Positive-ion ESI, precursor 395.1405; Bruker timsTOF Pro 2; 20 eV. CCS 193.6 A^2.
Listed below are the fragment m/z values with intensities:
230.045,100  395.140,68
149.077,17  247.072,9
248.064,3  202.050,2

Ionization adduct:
[M+H]+
Molecular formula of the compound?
C22H19FN2O4
What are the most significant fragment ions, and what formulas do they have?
247.072 C12H11N2O4+; 230.045 C12H8NO4+; 149.077 C10H10F+
Predicted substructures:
amide, benzene ring, aryl fluoride
Which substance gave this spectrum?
5-(2,3-dihydro-1,4-benzodioxin-6-yl)-N-[(1r,3r)-3-(2-fluorophenyl)cyclobutyl]-1,3-oxazole-4-carboxamide
Best-matching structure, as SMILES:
O=C(NC1CC(c2ccccc2F)C1)c1ncoc1-c1ccc2c(c1)OCCO2
